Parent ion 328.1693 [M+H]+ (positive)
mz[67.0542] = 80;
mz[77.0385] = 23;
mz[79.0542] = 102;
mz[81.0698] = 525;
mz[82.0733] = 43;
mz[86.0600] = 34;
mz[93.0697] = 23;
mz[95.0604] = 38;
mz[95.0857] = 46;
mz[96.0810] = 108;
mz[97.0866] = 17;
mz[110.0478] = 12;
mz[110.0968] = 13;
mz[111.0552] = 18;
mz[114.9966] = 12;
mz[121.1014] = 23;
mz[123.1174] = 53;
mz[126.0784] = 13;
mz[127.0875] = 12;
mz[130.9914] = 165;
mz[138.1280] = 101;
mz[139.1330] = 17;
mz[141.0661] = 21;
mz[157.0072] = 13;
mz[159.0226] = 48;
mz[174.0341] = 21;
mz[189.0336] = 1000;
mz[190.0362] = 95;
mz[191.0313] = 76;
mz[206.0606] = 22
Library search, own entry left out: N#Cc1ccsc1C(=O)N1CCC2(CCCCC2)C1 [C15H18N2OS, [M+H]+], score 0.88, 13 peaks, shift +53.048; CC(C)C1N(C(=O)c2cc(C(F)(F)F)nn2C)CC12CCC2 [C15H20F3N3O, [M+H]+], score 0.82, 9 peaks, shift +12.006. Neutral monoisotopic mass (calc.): 327.1617. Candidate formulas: C15H25N3O3S (+1.1 ppm), C12H26FN3O4S (-2.4 ppm), C15H25F4NS (-7.2 ppm), C17H23F2NO3 (-7.9 ppm); 35 CHNOPSFCl formulas within 10 ppm. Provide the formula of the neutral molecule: C15H25N3O3S. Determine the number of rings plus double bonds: 5. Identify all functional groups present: methoxy, sulfonamide, piperidine, pyrazole. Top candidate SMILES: COCCn1cc(S(=O)(=O)N2CCCC3CCCCC32)cn1. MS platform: Bruker timsTOF Pro 2. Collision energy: 40 eV. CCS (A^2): 172.3.
